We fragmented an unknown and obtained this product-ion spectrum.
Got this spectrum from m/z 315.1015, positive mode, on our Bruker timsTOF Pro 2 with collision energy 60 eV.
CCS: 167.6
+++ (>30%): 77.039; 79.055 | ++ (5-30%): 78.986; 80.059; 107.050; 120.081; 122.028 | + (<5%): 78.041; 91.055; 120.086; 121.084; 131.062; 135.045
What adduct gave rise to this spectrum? [M+H]+
Chemical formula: C13H18N2O5S
Which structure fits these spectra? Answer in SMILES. CN(C(=O)CN(C)S(C)(=O)=O)C(C(=O)O)c1ccccc1
